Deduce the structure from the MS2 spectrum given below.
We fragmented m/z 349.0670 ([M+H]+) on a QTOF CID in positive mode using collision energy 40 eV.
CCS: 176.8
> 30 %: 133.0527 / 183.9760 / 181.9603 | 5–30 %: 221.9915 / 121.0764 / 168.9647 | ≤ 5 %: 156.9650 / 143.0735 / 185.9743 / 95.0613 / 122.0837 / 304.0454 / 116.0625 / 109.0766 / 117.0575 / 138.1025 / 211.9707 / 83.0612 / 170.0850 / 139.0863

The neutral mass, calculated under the [M+H]+ assumption, is 349.0670 - 1.0073 = 348.0597 Da.
The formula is C15H17BrN4O (+3.3 ppm, RDBE 9).
Key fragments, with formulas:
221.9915 C10H9BrN+, loss of C5H9N3O
183.9760 C7H7BrN+, loss of C8H11N3O
181.9603 C7H5BrN+, loss of C8H13N3O
168.9647 C7H6Br+, loss of C8H12N4O
121.0764 C7H9N2+, loss of C8H9BrN2O
The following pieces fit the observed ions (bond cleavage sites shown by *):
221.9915 *C1CN(C(*)c2ccc(Br)cc2)C1
168.9647 *C(*)c1ccc(Br)cc1
121.0764 *CC(C*)n1cc(C)cn1
The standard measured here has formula C15H17BrN4O and structure Cc1cnn(C2CN(C(C(N)=O)c3ccc(Br)cc3)C2)c1.
